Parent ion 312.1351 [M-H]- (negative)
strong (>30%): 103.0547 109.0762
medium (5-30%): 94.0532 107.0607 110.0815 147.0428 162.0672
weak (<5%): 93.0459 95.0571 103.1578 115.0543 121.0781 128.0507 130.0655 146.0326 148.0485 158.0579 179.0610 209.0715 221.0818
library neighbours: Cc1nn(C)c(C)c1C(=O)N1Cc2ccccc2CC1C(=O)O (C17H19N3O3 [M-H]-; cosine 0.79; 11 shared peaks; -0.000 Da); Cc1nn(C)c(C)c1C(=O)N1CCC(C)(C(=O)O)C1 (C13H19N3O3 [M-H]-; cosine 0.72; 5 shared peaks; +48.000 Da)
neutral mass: 313.1426
formula: C17H19N3O3
smiles: Cc1nn(C)c(C)c1C(=O)N1CCc2cccc(C(=O)O)c2C1
instrument: Bruker timsTOF Pro 2
collision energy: 60 eV
ccs: 194.9
